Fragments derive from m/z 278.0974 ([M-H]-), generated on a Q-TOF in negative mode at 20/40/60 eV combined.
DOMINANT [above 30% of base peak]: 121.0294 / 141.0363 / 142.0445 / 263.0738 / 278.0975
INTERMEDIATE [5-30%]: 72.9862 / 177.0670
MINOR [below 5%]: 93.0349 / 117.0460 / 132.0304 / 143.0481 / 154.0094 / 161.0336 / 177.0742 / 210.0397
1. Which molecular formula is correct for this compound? C13H17N3O2S
2. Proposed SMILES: CCCc1nnc(NCc2ccc(OC)c(O)c2)s1
